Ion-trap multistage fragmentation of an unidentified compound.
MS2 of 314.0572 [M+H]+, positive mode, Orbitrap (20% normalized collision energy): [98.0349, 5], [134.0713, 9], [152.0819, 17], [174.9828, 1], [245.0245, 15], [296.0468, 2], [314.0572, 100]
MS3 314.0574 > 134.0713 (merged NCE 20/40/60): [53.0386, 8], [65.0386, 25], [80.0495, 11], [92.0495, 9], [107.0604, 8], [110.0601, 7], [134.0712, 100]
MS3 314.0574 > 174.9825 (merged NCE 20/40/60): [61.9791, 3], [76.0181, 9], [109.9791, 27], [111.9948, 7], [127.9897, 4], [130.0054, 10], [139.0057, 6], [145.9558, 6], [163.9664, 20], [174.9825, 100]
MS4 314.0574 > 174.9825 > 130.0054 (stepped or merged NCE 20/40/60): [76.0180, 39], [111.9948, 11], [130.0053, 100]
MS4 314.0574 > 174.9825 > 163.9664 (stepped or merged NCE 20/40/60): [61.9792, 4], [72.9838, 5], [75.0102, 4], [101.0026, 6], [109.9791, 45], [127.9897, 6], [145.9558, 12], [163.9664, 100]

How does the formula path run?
C12H14Cl2N5O+ -(C5H6Cl2N2O)-> C7H8N3+
C12H14Cl2N5O+ -(C6H9N3O)-> C6H5Cl2N2+
FORMULA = C12H13Cl2N5O
SMILES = c1n[nH]c(C2CCC(CNc3ncc(Cl)cc3Cl)O2)n1
